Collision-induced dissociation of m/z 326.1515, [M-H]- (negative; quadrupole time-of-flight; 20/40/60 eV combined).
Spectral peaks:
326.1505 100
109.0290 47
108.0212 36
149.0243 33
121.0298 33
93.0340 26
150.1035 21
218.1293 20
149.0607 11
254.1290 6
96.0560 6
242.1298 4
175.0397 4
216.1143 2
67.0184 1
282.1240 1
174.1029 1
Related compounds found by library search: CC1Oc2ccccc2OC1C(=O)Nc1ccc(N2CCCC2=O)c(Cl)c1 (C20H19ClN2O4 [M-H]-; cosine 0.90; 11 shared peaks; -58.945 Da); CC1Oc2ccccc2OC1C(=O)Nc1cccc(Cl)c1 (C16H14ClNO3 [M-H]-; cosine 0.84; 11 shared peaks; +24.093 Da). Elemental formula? C18H21N3O3. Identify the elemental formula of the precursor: C18H20N3O3-. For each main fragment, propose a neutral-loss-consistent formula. 254.1290 C15H16N3O-; 218.1293 C12H16N3O-; 150.1035 C8H12N3-; 149.0607 C9H9O2-; 149.0243 C8H5O3-; 121.0298 C7H5O2-; 109.0290 C6H5O2-; 93.0340 C6H5O-. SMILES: Cc1cnn(CC2CC2)c1NC(=O)C1Oc2ccccc2OC1C.
